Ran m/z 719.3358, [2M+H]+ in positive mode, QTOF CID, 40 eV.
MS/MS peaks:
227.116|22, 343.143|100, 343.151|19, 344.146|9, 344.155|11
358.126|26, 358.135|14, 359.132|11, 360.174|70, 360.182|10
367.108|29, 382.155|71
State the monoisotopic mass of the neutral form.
359.1645
So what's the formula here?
C19H22FN3O3
Q: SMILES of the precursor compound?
c1cc(F)c(C#N)c(C(=O)N2CCC(CC3OCCC3C(N)=O)CC2)c1
